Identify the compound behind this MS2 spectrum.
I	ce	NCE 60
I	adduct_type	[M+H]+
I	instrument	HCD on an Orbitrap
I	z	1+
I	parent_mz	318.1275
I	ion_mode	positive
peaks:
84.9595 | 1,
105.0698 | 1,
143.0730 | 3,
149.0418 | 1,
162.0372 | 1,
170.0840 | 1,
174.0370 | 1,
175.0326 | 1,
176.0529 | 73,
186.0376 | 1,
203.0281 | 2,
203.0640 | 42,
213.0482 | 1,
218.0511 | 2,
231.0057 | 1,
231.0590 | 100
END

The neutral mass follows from [M+H]+ as 318.1275 - 1.0073 = 317.1202 Da.
Elemental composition C16H19N3O2S (+1.3 ppm, RDBE 9), picked from 23 formulas within 5 ppm.
Explaining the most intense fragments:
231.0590 C12H11N2OS+, loss of morpholine (C4H9NO)
203.0640 C11H11N2S+, loss of C5H9NO2
Fragment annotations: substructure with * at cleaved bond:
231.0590 *C(=O)c1cc2c3c(sc2nc1N)CCCC3
203.0640 *c1cc2c3c(sc2nc1N)CCCC3
Final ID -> Nc1nc2sc3c(c2cc1C(=O)N1CCOCC1)CCCC3 | C16H19N3O2S
